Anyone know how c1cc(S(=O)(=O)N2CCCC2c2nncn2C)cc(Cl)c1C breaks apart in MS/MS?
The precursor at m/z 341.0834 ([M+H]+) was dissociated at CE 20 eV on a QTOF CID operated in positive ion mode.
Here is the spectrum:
(258.0356,100) = C11H13ClNO2S+
(341.0838,77) = C14H18ClN4O2S+
(188.9774,7) = C7H6ClO2S+
(84.0567,5) = C3H6N3+
(272.0263,3)
